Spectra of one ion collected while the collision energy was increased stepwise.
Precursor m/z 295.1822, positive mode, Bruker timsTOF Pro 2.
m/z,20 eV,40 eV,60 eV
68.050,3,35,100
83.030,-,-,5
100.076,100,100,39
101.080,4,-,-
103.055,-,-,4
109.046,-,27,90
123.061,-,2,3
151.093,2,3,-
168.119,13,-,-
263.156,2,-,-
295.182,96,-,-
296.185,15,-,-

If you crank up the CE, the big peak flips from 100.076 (C5H10NO+) to 68.050 (C4H6N+).
The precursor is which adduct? [M+H]+
Product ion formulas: 168.119 C10H15FN+, 109.046 C7H6F+, 100.076 C5H10NO+, 68.050 C4H6N+
Formula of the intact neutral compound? C16H23FN2O2
Candidate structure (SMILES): CC(C)(CNC(=O)C1CC(OC)CN1)c1cccc(F)c1
